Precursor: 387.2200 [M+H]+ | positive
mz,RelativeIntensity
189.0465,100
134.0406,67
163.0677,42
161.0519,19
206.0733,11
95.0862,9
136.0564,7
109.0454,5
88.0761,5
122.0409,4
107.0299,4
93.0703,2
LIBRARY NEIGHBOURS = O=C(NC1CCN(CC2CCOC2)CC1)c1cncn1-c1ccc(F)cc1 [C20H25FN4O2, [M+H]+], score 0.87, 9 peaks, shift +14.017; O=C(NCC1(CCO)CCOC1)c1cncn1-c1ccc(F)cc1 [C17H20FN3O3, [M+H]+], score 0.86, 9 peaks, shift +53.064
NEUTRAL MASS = 386.2118
FORMULA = C21H27FN4O2
FRAGMENTS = 206.0733 C10H9FN3O+; 189.0465 C10H6FN2O+; 163.0677 C9H8FN2+; 161.0519 C9H6FN2+; 109.0454 C7H6F+; 95.0862 C7H11+; 88.0761 C4H10NO+
SMILES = C1COCCN1C1(CNC(=O)c2cncn2-c2ccc(F)cc2)CCCCC1
INSTRUMENT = Bruker timsTOF Pro 2
COLLISION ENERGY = 60 eV
CCS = 189.7
